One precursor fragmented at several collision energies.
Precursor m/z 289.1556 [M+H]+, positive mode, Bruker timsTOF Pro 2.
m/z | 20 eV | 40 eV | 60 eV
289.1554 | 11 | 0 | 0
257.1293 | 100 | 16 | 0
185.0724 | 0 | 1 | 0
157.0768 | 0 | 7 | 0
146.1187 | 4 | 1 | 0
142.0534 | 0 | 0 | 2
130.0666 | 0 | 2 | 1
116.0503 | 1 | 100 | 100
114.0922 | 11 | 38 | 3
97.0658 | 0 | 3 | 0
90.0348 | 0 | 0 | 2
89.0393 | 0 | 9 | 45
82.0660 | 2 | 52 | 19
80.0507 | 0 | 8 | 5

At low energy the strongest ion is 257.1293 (C15H17N2O2+), but at high energy 116.0503 (C8H6N+) outgrows it.
1. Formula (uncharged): C16H20N2O3
2. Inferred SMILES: c1cc(C#N)ccc1CC(=O)N1CC(OC)CC1COC
